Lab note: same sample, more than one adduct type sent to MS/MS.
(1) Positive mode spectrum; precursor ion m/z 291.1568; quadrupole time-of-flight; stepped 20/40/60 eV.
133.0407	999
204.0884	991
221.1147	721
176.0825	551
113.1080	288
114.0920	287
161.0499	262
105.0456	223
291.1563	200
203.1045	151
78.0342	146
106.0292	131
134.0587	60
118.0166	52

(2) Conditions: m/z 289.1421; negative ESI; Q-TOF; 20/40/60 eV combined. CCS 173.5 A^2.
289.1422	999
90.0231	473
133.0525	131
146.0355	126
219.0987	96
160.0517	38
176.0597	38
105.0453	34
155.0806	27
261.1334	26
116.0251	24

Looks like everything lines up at 290.1495 from 291.1568 as [M+H]+, 290.1494 from 289.1421 as [M-H]- neutral.
{"formula": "C13H18N6O2", "fragments": "from the [M-H]- precursor, 219.0987 C9H11N6O-; 146.0355 C7H4N3O-; 133.0525 C6H5N4-", "smiles": "CC(C)C(=O)NCCNC(=O)c1cnc2c(c1)nnn2C"}
